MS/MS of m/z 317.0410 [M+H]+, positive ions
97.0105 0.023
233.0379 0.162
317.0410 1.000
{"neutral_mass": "316.0340", "formula": "C15H12N2O2S2", "smiles": "c1cc(Cc2csc(Nc3ccc4c(c3)OCO4)n2)cs1", "instrument": "Orbitrap ID-X", "collision_energy": "20% (normalized)"}
